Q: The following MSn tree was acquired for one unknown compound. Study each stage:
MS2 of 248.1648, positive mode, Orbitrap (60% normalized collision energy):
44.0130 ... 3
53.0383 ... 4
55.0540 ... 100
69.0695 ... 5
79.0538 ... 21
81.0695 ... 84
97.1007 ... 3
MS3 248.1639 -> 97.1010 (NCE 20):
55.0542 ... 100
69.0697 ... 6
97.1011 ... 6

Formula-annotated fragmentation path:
C15H22NO2+ -(C8H9NO2)-> C7H13+
- What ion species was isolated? [M+H-H2O]+
- Composition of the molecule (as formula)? C15H23NO3
- Canonical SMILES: CC1CCC(NC(=O)C2CC=CCC2C(=O)O)CC1
